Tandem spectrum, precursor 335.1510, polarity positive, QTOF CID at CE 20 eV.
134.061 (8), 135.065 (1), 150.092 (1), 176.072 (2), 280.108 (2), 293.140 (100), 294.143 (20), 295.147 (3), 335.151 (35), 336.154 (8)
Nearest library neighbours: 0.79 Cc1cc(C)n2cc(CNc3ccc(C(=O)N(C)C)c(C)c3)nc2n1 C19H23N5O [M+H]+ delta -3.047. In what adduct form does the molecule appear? [M+H]+. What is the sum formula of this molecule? C19H18N4O2. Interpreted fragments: 293.140 C17H17N4O+, 134.061 C8H8NO+. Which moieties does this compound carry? amide, benzene ring, pyrazole. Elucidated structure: CC(=O)N(C)c1ccc(C(=O)Nc2ccc(-c3cc[nH]n3)cc2)cc1.
